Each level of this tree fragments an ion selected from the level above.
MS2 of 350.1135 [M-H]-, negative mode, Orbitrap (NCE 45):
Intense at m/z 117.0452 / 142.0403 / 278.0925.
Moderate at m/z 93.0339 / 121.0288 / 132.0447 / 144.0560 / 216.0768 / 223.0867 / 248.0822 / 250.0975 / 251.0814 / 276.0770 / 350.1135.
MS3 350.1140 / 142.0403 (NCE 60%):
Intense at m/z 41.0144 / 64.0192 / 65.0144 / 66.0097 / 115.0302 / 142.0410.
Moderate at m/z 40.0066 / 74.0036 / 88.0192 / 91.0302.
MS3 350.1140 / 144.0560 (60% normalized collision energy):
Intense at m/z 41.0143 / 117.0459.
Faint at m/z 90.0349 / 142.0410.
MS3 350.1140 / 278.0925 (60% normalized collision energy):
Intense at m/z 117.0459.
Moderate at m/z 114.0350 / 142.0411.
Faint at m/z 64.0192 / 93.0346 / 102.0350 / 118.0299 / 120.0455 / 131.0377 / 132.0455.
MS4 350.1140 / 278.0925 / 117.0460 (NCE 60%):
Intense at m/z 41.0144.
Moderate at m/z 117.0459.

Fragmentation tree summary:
C19H16N3O4-, minus C11H12O4 gives C8H4N3-
C19H16N3O4-, minus C11H10O4 gives C8H6N3-
C19H16N3O4-, minus C3H4O2 gives C16H12N3O2-
Question: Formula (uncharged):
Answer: C19H17N3O4
Question: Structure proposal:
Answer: CCOC(=O)c1nc(NCc2ccc3c(c2)OCO3)c2ccccc2n1
Question: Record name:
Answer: ETHYL 4-{[(2H-1,3-BENZODIOXOL-5-YL)METHYL]AMINO}QUINAZOLINE-2-CARBOXYLATE
